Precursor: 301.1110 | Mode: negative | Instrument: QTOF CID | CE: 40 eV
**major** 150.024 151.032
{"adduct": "[M-H]-", "formula": "C15H15FN4O2", "smiles": "Cn1ccnc1C1OCCC1Nc1nc2cc(F)ccc2o1"}
